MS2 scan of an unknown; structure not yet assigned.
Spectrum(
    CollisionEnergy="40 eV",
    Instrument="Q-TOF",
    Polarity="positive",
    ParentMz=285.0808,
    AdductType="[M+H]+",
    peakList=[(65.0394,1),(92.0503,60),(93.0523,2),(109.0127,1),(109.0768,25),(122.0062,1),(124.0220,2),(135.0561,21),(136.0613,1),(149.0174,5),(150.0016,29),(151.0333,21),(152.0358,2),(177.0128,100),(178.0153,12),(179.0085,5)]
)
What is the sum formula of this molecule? C14H12N4OS
Key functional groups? urea, benzene ring, pyridine, thiazole
Tentative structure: O=C(NCc1ccccn1)Nc1nc2ccccc2s1
